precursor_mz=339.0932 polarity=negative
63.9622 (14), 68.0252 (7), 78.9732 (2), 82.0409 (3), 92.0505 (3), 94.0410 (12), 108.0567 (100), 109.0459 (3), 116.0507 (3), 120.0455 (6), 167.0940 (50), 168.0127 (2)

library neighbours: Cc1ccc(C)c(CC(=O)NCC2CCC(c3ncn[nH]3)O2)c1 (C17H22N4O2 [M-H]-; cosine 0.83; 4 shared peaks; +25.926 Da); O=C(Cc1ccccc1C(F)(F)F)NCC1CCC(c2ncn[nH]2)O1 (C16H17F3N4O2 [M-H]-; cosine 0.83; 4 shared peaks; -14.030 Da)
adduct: [M-H]-
neutral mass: 340.1005
formula: C14H17FN4O3S
smiles: O=S(=O)(Cc1ccccc1F)NCC1CCC(c2ncn[nH]2)O1
instrument: Orbitrap ID-X
collision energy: 60% (normalized)
